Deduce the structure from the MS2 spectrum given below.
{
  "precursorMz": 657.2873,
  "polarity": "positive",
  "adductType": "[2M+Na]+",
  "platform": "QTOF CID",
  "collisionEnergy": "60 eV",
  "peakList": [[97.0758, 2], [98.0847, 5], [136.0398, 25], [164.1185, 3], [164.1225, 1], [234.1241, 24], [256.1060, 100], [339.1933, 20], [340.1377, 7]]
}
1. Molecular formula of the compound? C15H19N5O3
2. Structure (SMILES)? COc1ncccc1C(=O)N1CCN(C)C(c2nc(C)no2)C1
3. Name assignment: 4-(2-methoxypyridine-3-carbonyl)-1-methyl-2-(3-methyl-1,2,4-oxadiazol-5-yl)piperazine
